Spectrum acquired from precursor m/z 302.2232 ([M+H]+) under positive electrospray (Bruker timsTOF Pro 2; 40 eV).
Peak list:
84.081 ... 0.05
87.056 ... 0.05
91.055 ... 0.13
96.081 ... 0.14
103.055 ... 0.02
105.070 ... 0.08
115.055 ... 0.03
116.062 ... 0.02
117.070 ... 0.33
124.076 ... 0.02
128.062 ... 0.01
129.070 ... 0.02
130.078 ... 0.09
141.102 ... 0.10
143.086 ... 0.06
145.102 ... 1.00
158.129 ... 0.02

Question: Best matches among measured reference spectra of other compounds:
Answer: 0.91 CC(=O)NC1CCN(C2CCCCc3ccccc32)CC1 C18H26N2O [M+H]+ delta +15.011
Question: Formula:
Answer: C18H27N3O
Question: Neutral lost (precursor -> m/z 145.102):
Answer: C7H15N3O
Question: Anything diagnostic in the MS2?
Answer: 91.055 = benzyl/tropylium; 84.081 = tetrahydropyridinium (piperidine type)
Question: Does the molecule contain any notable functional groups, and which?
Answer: amide, secondary amine, tertiary amine, benzene ring, piperidine
Question: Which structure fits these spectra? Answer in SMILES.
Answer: NC(=O)CN1CCC(NC2CCCCc3ccccc32)CC1
